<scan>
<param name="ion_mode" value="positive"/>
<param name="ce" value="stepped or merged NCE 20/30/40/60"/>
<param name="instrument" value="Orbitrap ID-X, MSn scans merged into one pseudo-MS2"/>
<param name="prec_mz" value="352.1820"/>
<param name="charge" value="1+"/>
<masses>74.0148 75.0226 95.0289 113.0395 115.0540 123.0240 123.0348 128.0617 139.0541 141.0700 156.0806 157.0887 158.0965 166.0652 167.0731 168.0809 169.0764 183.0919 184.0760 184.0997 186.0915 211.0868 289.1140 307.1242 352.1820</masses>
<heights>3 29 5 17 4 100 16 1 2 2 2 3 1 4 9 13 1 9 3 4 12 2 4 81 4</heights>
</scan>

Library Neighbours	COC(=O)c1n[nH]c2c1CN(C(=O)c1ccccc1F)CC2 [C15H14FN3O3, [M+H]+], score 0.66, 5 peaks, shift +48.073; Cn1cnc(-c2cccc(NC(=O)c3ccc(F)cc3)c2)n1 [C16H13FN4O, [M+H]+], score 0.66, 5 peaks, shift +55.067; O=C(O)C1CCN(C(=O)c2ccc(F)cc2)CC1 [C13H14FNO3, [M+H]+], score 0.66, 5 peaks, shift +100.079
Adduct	[M+H]+
Formula	C21H22FN3O
Fragments	307.1242 C19H16FN2O+, 289.1140 C19H14FN2+, 183.0919 C12H11N2+, 168.0809 C12H10N+, 167.0731 C12H9N+, 123.0240 C7H4FO+, 95.0289 C6H4F+, 75.0226 C6H3+
Neutral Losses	C2H7N (dimethylamine or ethylamine) to 307.1242
Class	Indoles and derivatives / Carbazoles
Smiles	CN(C)C1CCc2[nH]c3ccc(NC(=O)c4ccc(F)cc4)cc3c2C1
